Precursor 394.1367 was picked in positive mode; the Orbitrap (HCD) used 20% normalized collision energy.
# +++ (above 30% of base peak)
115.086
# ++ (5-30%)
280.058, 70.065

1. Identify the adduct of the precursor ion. [M+H]+
2. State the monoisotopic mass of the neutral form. 393.1293
3. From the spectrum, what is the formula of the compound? C17H23N5O2S2
4. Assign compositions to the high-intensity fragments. 280.058 C12H14N3OS2+; 115.086 C5H11N2O+; 70.065 C4H8N+
5. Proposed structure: Cc1nc(NC(=O)N2CCCC2C(N)=O)sc1-c1csc(C(C)(C)C)n1
6. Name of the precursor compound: A66
